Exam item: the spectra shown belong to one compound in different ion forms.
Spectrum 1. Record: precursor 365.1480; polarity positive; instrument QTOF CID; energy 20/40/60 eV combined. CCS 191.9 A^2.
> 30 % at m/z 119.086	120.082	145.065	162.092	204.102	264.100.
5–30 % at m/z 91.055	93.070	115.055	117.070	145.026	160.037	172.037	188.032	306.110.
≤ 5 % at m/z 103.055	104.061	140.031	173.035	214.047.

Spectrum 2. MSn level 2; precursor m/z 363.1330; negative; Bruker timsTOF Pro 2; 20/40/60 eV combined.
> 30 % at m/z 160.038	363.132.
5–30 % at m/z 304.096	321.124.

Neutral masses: 364.1407 from 365.1480 as [M+H]+; 364.1403 from 363.1330 as [M-H]-.
MolecularFormula: C19H19F3N2O2
Major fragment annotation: from the [M+H]+ precursor, 264.100 C15H13F3N+; 204.102 C12H14NO2+; 162.092 C10H12NO+; 145.065 C10H9O+; 119.086 C9H11+
Please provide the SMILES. CC(=O)NC(CC(=O)Nc1ccc(C(F)(F)F)cc1)c1ccc(C)cc1
